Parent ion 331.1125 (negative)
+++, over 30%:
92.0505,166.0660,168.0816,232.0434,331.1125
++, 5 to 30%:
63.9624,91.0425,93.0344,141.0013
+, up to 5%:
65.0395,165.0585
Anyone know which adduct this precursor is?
[M-H]-
Monoisotopic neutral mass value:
332.1195
Which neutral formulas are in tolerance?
C12H23F2O6P (-0.8 ppm), C17H20N2O3S (+0.9 ppm), C14H24ClF3OS (+2.8 ppm), C12H27Cl2N2O2P (+3.2 ppm); 38 CHNOPSFCl formulas within 5 ppm
Neutral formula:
C17H20N2O3S
Annotated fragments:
232.0434 C12H10NO2S-, 93.0344 C6H5O-
Propose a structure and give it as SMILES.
CCOC(=O)c1c(-c2ccc(OC)cc2)csc1N=CN(C)C
Instrument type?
Orbitrap ID-X, MSn scans merged into one pseudo-MS2
Energy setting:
stepped or merged NCE 20/40/60
